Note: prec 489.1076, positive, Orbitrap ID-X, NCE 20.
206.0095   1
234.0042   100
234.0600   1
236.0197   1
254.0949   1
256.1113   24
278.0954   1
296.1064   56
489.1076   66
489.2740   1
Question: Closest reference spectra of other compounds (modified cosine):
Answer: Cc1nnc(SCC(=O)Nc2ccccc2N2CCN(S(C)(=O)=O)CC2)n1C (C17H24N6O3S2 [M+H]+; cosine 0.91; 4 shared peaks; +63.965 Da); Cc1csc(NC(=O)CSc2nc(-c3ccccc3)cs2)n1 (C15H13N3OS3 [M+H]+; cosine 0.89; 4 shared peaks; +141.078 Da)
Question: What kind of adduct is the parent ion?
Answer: [M+H]+
Question: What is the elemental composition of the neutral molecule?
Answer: C22H24N4O3S3
Question: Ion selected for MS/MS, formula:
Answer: C22H25N4O3S3+
Question: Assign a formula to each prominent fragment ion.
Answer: 296.1064 C13H18N3O3S+; 256.1113 C11H18N3O2S+; 234.0042 C11H8NOS2+
Question: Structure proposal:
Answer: CS(=O)(=O)N1CCN(c2ccccc2NC(=O)CSc2nc(-c3ccccc3)cs2)CC1
Question: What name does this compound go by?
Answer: N-{2-[4-(methylsulfonyl)-1-piperazinyl]phenyl}-2-[(4-phenyl-1,3-thiazol-2-yl)sulfanyl]acetamide
